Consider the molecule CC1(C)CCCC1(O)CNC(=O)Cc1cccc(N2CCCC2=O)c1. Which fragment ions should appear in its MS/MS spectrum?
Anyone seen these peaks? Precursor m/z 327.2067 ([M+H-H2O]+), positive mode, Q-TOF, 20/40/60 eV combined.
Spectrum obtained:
m/z (Th)	Height
91.0549	4
109.1017	5
118.0658	5
119.0730	3
126.1287	3
129.0704	2
130.0661	4
131.0752	4
146.0969	9
174.0920	63
186.0922	16
202.0871	57
214.0875	10
219.1137	12
231.1139	100
327.2081	29
Collision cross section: 179.1
